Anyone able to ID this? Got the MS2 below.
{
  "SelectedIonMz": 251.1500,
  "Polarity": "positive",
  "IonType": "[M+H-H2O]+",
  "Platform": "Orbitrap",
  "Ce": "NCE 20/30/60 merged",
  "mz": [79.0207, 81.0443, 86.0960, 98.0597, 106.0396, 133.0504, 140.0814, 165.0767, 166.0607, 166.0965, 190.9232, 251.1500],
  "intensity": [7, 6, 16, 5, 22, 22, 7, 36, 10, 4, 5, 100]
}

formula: C12H20N4O3
smiles: COCc1ccnc(NC(=O)NC(CO)C(C)C)n1
